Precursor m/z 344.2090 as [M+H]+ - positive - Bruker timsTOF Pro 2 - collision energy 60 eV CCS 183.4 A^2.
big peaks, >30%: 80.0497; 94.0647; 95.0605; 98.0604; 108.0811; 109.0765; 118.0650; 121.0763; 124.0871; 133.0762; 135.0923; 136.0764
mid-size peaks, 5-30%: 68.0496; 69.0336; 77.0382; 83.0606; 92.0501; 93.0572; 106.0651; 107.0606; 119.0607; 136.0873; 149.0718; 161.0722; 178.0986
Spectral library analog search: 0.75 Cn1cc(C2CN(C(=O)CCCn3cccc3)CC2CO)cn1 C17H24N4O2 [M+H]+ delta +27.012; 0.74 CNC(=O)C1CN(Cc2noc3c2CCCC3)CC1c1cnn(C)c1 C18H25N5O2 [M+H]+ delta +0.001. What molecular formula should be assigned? C18H25N5O2. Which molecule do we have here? (3R,4S)-N-methyl-4-(1-methyl-1H-pyrazol-4-yl)-1-[4-(1H-pyrrol-1-yl)butanoyl]pyrrolidine-3-carboxamide. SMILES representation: C(=O)(NC)C1CN(C(=O)CCCn2cccc2)CC1c1cnn(C)c1.
